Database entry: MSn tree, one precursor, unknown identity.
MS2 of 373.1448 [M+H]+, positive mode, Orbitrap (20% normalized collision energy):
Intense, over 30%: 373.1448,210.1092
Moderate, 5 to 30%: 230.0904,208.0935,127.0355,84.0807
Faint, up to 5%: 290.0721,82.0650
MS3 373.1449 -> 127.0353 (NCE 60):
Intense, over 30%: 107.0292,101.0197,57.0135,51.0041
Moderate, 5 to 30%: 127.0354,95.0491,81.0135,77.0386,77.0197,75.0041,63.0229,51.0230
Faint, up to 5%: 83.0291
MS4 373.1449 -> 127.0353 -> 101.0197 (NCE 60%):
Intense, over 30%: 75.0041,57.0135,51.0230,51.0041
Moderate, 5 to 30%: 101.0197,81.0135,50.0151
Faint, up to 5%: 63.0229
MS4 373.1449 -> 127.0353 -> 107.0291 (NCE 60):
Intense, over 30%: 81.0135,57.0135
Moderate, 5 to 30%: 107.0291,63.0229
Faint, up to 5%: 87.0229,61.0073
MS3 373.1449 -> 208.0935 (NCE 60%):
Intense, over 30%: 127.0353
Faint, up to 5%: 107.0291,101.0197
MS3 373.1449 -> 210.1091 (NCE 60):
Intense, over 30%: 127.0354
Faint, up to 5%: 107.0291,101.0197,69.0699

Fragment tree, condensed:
C17H18F5N4+ -(C10H13F3N4)-> C7H5F2+ -(C2H2)-> C5H3F2+
C17H18F5N4+ -(C10H13F3N4)-> C7H5F2+ -(FH)-> C7H4F+
C17H18F5N4+ -(C5H6F3N3)-> C12H12F2N+
C17H18F5N4+ -(C5H4F3N3)-> C12H14F2N+
Formula	C17H17F5N4
Smiles	c1(F)ccc(CN2CCC(Nc3ccc(C(F)(F)F)nn3)CC2)cc1F
